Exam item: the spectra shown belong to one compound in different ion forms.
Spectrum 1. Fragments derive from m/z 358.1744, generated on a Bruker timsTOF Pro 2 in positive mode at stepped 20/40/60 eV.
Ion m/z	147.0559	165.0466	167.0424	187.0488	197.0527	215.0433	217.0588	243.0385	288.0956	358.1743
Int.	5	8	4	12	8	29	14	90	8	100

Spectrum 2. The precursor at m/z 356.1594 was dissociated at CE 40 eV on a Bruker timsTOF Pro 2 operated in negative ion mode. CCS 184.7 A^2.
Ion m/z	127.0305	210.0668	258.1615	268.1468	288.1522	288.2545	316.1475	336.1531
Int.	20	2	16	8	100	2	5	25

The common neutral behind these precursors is 357.1671 from 358.1744 as [M+H]+, 357.1667 from 356.1594 as [M-H]-.
Molecular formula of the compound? C17H22F3N3O2. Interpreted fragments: from the [M-H]- precursor, 336.1531 C17H20F2N3O2-, 316.1475 C17H19FN3O2-, 288.1522 C16H19FN3O-, 258.1615 C15H20N3O-, 127.0305 C8H3N2-. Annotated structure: CCC(C)CN(CC)C(=O)c1ccc2[nH]c(=O)n(CC(F)(F)F)c2c1.
